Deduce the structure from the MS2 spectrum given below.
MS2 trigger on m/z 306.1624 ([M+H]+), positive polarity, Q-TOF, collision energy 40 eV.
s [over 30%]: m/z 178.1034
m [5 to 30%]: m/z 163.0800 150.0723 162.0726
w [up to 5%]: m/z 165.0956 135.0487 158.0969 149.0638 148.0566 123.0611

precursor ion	C16H21FN3O2+
formula	C16H20FN3O2
smiles	Cc1ccc(F)c2c1CCCN2CC(=O)N1CCNC(=O)C1
name	4-[2-(8-fluoro-5-methyl-1,2,3,4-tetrahydroquinolin-1-yl)acetyl]piperazin-2-one
